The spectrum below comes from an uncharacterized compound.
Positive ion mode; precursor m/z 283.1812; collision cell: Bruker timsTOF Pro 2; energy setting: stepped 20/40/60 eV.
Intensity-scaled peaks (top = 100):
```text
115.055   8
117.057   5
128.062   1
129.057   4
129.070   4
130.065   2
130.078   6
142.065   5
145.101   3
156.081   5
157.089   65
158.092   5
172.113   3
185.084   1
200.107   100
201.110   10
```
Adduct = [M+H-H2O]+
Neutral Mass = 300.1838
Precursor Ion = C18H23N2O+
Fragments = 200.107 C13H14NO+; 172.113 C12H14N+; 157.089 C11H11N+; 156.081 C11H10N+; 117.057 C8H7N+
Formula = C18H24N2O2
Rdbe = 8
Groups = amide, alcohol, benzene ring, indole
Smiles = CC(O)C1(NC(=O)c2cc3cc(C(C)(C)C)ccc3[nH]2)CC1
Name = 5-tert-butyl-N-[1-(1-hydroxyethyl)cyclopropyl]-1H-indole-2-carboxamide
